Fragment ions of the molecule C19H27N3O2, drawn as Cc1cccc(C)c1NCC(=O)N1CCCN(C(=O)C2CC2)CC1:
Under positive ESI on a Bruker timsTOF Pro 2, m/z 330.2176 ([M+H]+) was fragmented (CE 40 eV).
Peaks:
# Tall, > 30 %
134.097
# Medium, 5–30 %
101.108 169.134 126.092 105.071
# Short, ≤ 5 %
121.089
